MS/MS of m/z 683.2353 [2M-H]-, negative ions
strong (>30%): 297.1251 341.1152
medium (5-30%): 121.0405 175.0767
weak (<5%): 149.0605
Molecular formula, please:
C18H18N2O5
Functional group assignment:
carboxylic acid, amide, benzene ring, pyridine
Can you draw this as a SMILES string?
CCC(NC(=O)c1cccc(C(=O)O)n1)c1ccc2c(c1)OCCO2
Instrument:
Bruker timsTOF Pro 2
Which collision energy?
20/40/60 eV combined
CCS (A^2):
237.7
